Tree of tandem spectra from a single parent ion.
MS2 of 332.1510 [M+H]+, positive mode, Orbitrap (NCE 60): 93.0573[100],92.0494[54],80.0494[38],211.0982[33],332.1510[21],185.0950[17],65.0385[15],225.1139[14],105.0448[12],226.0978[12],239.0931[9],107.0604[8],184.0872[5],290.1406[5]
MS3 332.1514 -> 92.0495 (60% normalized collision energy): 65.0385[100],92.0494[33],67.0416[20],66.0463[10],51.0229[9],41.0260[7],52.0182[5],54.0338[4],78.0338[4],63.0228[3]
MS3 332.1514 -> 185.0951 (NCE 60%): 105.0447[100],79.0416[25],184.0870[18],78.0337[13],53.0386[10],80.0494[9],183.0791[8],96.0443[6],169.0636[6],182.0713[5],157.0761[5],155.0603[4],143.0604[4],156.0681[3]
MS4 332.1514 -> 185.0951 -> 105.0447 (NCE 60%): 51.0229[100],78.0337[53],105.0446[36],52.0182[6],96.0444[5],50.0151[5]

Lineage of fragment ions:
C19H18N5O+ -(C13H12N4O)-> C6H6N+
Question: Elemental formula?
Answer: C19H17N5O
Question: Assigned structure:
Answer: Cc1nc(-c2cccnc2)nc2c1CCC(=O)N2Cc1ccncc1
Question: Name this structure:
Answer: 4-METHYL-2-(PYRIDIN-3-YL)-8-[(PYRIDIN-4-YL)METHYL]-5H,6H,7H,8H-PYRIDO[2,3-D]PYRIMIDIN-7-ONE
